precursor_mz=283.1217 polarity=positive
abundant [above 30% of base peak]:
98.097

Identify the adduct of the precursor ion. [M+H]+. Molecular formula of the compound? C14H19ClN2O2. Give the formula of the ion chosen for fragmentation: C14H20ClN2O2+. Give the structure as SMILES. COc1ccc(Cl)cc1NC(=O)C(C)N1CCCC1. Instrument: Bruker timsTOF Pro 2. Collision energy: 40 eV. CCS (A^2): 169.9.
